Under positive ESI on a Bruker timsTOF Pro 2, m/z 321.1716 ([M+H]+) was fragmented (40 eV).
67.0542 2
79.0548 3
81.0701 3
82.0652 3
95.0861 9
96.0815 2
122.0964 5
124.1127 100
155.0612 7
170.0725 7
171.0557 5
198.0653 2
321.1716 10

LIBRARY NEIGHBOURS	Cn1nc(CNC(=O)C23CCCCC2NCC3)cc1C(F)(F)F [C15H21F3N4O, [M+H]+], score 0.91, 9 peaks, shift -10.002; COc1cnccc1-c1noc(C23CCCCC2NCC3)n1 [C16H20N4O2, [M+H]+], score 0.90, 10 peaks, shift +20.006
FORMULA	C19H20N4O
PRECURSOR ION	C19H21N4O+
FRAGMENTS	170.0725 C10H8N3+, 124.1127 C8H14N+, 95.0861 C7H11+
GROUPS	secondary amine; benzene ring; pyridine; pyrrolidine
SMILES	c1(-c2cccc3ncccc23)noc(C23CCCCC2NCC3)n1
